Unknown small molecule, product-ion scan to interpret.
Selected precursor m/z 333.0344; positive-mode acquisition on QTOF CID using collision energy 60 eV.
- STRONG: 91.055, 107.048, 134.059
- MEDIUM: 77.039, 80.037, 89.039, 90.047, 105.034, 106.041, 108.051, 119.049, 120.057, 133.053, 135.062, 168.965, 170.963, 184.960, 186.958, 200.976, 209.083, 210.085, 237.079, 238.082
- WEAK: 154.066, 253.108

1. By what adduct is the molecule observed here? [M+H]+
2. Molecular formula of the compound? C14H13BrN4O
3. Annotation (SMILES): c12ncc(NCc3cc(OC)ccc3Br)cc1cn[nH]2
